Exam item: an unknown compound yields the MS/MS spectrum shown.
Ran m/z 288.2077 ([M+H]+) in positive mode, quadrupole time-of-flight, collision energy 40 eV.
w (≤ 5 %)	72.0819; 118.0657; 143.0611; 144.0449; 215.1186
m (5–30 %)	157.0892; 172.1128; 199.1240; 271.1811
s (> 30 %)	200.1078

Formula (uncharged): C17H25N3O. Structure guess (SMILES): CC(C)(CN)NC(=O)c1cc2cc(C(C)(C)C)ccc2[nH]1.
